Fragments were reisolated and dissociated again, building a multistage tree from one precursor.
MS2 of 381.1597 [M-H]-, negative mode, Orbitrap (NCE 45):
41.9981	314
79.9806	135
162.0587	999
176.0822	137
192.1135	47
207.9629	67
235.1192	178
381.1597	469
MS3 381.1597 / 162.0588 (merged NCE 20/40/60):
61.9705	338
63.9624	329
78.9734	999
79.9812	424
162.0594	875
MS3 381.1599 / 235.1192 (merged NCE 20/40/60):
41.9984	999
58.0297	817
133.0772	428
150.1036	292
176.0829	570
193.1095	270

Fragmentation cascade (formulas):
C17H25N4O4S-, minus C11H13N3O2 gives C6H12NO2S-
C17H25N4O4S-, minus C6H10O2S gives C11H15N4O2-
Question: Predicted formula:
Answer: C17H26N4O4S
Question: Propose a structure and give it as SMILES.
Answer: N(CC1CCn2ncc(C(=O)NS(=O)(=O)C3CCCCC3)c2C1)C(C)=O
